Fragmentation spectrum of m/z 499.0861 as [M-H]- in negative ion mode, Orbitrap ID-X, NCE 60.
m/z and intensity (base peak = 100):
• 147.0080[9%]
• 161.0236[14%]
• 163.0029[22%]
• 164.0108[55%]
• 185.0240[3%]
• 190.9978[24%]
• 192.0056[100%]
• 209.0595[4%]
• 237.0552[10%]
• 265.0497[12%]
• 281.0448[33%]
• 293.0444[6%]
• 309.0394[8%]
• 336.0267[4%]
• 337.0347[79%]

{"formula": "C24H20O12", "rdbe": "15", "class": "Phenylpropanoids and polyketides / Coumarins and derivatives", "np_class": "Shikimates and Phenylpropanoids; Coumarins; Simple coumarins", "smiles": "O=c1ccc2ccc(Oc3cc4cc(O)c(OC5OC(CO)C(O)C(O)C5O)cc4oc3=O)cc2o1", "name": "demethyldaphnoretin-7-O-glucoside"}
